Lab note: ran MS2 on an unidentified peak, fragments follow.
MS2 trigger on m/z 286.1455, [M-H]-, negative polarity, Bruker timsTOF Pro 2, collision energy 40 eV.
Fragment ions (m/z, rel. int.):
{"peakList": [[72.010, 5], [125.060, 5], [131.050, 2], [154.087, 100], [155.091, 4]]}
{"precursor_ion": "C17H20NO3-", "fragments": "154.087 C8H12NO2-, 125.060 C7H9O2-, 72.010 C2H2NO2-", "formula": "C17H21NO3", "smiles": "C(=O)(Cc1ccccc1C)N1CC2(CCCC2)C1C(=O)O", "name": "2-[2-(2-methylphenyl)acetyl]-2-azaspiro[3.4]octane-1-carboxylic acid"}
